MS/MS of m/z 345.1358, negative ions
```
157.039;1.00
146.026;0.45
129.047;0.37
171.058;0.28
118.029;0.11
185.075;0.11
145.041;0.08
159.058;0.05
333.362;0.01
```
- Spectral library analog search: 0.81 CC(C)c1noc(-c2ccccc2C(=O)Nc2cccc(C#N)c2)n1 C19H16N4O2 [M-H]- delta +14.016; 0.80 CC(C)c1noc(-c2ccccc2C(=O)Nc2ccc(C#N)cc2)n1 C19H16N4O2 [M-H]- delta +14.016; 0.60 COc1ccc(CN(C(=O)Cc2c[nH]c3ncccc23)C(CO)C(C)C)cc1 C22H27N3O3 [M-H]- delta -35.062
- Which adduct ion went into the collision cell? [M-H]-
- Monoisotopic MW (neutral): 346.1430
- Which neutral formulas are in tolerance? C20H18N4O2 (+0.3 ppm), C13H23F4N2O2P (-0.7 ppm), C10H16F2N10O2 (+1.4 ppm), C12H28ClN2O5P (+1.8 ppm), C18H17F3N4 (+7.4 ppm); 70 CHNOPSFCl formulas within 10 ppm
- Which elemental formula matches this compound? C20H18N4O2
- What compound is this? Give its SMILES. CC(C)c1noc(-c2ccccc2C(=O)Nc2ccc(CC#N)cc2)n1
- Instrument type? Bruker timsTOF Pro 2
- Energy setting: 60 eV
- Collision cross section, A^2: 187.8
